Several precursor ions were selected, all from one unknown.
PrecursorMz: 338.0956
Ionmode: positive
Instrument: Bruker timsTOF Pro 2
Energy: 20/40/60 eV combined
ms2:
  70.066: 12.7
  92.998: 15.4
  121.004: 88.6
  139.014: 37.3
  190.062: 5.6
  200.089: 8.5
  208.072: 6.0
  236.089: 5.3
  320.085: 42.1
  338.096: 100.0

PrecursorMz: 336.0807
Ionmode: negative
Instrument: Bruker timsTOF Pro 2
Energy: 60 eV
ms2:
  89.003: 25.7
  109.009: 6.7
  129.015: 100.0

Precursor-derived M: 337.0883 from 338.0956 as [M+H]+; 337.0880 from 336.0807 as [M-H]-.
FORMULA: C15H13F2N3O4
FRAGMENTS: from the [M+H]+ precursor, 320.085 C15H12F2N3O3+; 208.072 C9H10N3O3+; 200.089 C10H12F2NO+; 121.004 C5HN2O2+; 70.066 C4H8N+
SMILES: C1(Oc2cc(F)cc(F)c2)CCN(C(=O)c2cc(C(=O)O)[nH]n2)C1
